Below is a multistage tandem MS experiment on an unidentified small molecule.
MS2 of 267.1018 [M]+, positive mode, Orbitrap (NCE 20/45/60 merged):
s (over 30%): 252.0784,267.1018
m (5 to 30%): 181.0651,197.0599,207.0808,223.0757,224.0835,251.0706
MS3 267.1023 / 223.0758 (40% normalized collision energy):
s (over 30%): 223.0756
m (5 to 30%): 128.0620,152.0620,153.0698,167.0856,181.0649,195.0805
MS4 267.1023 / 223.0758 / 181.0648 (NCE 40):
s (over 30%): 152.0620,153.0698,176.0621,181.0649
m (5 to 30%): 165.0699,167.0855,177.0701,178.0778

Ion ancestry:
C17H15O3+, minus C2H4O gives C15H11O2+, minus C2H2O gives C13H9O+
Question: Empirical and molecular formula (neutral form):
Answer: C17H15O3+
Question: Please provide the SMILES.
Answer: COc1c(C)c(O)cc2[o+]c(-c3ccccc3)ccc12
Question: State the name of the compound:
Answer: Dracorhodin
